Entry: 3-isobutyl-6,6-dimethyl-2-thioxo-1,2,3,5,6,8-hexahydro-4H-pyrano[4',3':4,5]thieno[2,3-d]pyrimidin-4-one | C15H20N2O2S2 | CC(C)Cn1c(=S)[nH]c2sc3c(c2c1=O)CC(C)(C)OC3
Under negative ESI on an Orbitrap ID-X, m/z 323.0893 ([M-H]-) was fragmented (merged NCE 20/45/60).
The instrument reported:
* (41.998,3) [CNO-]
* (57.975,13)
* (134.007,2)
* (148.010,3)
* (162.026,16)
* (165.979,3)
* (205.081,6)
* (208.985,9) [C8H5N2OS2-]
* (265.047,100) [C12H13N2OS2-]
* (323.088,74) [C15H19N2O2S2-]
